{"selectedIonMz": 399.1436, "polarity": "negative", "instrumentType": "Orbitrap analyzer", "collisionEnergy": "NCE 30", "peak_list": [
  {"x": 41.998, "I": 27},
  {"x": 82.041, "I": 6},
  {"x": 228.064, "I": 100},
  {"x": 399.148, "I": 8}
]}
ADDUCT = [M-H]-
NEUTRAL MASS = 400.1511
FORMULA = C21H19F3N4O
DIAGNOSTIC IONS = 41.998 = cyanate
RDBE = 13
SMILES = Cc1nc(C(NC(=O)C2CC2c2ccc(C(F)(F)F)cc2)c2ccccc2)n[nH]1
